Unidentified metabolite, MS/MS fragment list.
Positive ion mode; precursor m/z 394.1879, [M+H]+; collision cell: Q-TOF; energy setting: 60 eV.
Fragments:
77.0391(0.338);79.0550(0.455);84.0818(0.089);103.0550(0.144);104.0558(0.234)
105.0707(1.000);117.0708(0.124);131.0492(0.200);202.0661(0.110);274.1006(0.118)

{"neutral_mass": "393.1801", "precursor_ion": "C21H24N5O3+", "fragments": "105.0707 C8H9+; 79.0550 C6H7+; 77.0391 C6H5+", "diagnostic_ions": "84.0818 = tetrahydropyridinium (piperidine type), 77.0391 = phenyl", "formula": "C21H23N5O3", "rdbe": "13", "groups": "carboxylic acid, amide, benzene ring, piperidine, pyrazole", "smiles": "O=C(O)c1cnn(C2CCN(C(=O)c3ccnn3CCc3ccccc3)CC2)c1"}
